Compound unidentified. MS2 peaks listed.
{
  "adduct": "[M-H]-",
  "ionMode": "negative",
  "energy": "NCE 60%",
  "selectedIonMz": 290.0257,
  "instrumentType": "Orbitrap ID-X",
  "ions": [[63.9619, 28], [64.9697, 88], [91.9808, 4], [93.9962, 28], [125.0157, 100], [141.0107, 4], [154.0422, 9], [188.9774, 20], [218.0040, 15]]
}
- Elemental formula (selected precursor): C11H13ClNO4S-
- Molecular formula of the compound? C11H14ClNO4S
- double_bond_equivalents: 5
- Structure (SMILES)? CN(C(C)C(=O)O)S(=O)(=O)c1cc(Cl)ccc1C
- Record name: (2S)-2-(N-methyl-5-chloro-2-methylbenzenesulfonamido)propanoic acid
